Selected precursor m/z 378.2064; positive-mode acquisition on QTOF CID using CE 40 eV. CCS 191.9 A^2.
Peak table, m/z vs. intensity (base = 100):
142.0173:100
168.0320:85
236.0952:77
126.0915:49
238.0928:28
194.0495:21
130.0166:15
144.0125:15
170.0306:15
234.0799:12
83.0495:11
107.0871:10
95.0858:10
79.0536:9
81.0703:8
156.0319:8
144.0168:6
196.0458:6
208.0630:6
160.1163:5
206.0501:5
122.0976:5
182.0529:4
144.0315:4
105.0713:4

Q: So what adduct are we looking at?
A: [M+H]+
Q: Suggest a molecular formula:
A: C19H28ClN5O
Q: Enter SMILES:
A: C1CC(C2(NC(=O)C3(CN(C)C)CC3)CC2)CCN1c1ncc(Cl)cn1
